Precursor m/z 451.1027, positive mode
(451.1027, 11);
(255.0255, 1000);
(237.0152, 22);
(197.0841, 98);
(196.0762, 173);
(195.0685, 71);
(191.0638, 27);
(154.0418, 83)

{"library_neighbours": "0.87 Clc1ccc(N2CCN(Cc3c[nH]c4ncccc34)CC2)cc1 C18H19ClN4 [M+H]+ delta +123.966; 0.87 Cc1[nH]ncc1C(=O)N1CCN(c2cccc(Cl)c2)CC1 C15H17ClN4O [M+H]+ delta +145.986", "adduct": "[M+H]+", "neutral_mass": "450.0951", "formula": "C20H23ClN4O2S2", "fragments": "255.0255 C10H11N2O2S2+; 197.0841 C10H14ClN2+; 195.0685 C10H12ClN2+; 154.0418 C8H9ClN+", "smiles": "n1[nH]c(C)cc1-c1c(C)sc(C)c1S(=O)(=O)N1CCN(c2cccc(Cl)c2)CC1", "name": "1-(3-CHLOROPHENYL)-4-{[2,5-DIMETHYL-4-(3-METHYL-1H-PYRAZOL-5-YL)THIOPHEN-3-YL]SULFONYL}PIPERAZINE", "instrument": "Orbitrap ID-X", "collision_energy": "30% (normalized)"}
